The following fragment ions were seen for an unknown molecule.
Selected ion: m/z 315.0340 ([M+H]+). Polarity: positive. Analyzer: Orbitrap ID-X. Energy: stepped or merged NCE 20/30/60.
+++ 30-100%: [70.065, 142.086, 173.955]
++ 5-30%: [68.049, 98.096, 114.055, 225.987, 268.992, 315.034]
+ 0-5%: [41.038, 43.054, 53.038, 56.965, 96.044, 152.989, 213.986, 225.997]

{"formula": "C12H15BrN2O3", "smiles": "CCOC(=O)N1CCC(Oc2ccc(Br)cn2)C1"}
